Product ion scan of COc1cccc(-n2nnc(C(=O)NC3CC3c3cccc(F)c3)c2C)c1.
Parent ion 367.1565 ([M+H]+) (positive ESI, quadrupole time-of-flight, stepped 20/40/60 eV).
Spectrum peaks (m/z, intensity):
| mass/charge | Relative intensity | ion |
| ---: | ---: | ---: |
| 77.039 | 19 | C6H5+ |
| 107.050 | 21 | C7H7O+ |
| 115.055 | 9 | C9H7+ |
| 117.058 | 33 |  |
| 130.065 | 16 | C9H8N+ |
| 133.054 | 10 |  |
| 135.061 | 29 | C9H8F+ |
| 145.053 | 36 |  |
| 147.067 | 20 |  |
| 148.076 | 100 |  |
| 160.076 | 45 | C10H10NO+ |
| 162.090 | 18 | C10H12NO+ |
| 173.048 | 24 |  |
| 188.072 | 40 |  |
| 189.087 | 8 |  |
| 216.077 | 41 | C11H10N3O2+ |
Collision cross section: 194.0
